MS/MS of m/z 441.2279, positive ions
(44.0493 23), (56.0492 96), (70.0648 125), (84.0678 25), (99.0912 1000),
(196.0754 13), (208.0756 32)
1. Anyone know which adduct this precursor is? [M+H]+
2. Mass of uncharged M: 440.2212
3. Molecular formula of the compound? C27H28N4O2
4. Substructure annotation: tertiary amine, urea, benzene ring, piperazine
5. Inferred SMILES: O=C(NCCc1ccccc1)N1CCN(Cc2nc3cc(-c4ccccc4)ccc3o2)CC1
6. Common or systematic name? 4-[(5-phenyl-1,3-benzoxazol-2-yl)methyl]-N-(2-phenylethyl)piperazine-1-carboxamide
7. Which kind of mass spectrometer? Orbitrap ID-X
8. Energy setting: NCE 60
